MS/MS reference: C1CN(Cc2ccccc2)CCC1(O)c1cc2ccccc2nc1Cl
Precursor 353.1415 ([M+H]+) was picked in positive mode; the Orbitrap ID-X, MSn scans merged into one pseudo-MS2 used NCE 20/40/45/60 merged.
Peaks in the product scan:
51.0229 0.04 "C4H3+" | 63.0228 0.04 | 65.0385 0.38 "C5H5+" | 91.0541 1.00 "C7H7+" | 115.0542 0.03 "C9H7+" | 142.0651 0.04 "C10H8N+" | 152.0494 0.03 "C11H6N+" | 170.0601 0.04 "C11H8NO+" | 190.0418 0.03 "C11H9ClN+" | 206.0367 0.13 "C11H9ClNO+" | 209.1073 0.05 "C14H13N2+" | 353.1414 0.17 "C21H22ClN2O+"
